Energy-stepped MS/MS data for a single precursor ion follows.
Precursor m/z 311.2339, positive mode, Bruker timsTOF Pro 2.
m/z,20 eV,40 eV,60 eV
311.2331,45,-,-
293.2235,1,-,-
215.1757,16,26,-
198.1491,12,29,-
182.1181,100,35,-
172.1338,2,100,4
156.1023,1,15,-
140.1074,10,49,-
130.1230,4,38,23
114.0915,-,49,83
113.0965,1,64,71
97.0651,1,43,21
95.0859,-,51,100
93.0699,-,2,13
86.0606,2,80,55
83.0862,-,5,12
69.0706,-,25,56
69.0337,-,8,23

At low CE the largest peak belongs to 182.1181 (C10H16NO2+); by high CE, 95.0859 (C7H11+) is largest.
adduct	[M+H]+
fragments	215.1757 C11H23N2O2+, 198.1491 C11H20NO2+, 182.1181 C10H16NO2+, 172.1338 C9H18NO2+, 156.1023 C8H14NO2+, 140.1074 C8H14NO+, 130.1230 C7H16NO+, 114.0915 C6H12NO+
formula	C17H30N2O3
smiles	C1(C(=O)NC(C)CC(=O)NCC2(C)CCOCC2)CCCC1
